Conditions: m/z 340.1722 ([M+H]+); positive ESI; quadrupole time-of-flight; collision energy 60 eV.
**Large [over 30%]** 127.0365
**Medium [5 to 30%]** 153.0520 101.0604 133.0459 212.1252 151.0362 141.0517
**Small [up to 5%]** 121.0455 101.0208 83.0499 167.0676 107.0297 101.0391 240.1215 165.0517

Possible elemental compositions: C18H23F2NO3 (+1.0 ppm), C15H28Cl2FN3 (+1.5 ppm), C12H26ClN5O4 (-7.1 ppm), C13H21F4N5O (-9.7 ppm); 35 CHNOPSFCl formulas within 10 ppm. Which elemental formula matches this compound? C18H23F2NO3. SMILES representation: O=C(N1CCC(Cc2cc(F)ccc2F)CC1)C1(CO)CCCO1.
